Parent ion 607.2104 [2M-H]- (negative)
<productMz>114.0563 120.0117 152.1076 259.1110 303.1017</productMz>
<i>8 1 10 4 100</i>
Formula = C12H20N2O5S
Fragments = 303.1017 C12H19N2O5S-, 259.1110 C11H19N2O3S-, 152.1076 C9H14NO-, 114.0563 C5H8NO2-
Smiles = CS(=O)(=O)N1CCCC(C(=O)N2CCCC2C(=O)O)C1
Name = (2R)-1-(1-methanesulfonylpiperidine-3-carbonyl)pyrrolidine-2-carboxylic acid
Instrument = Bruker timsTOF Pro 2
Collision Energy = 20/40/60 eV combined
Ccs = 228.5
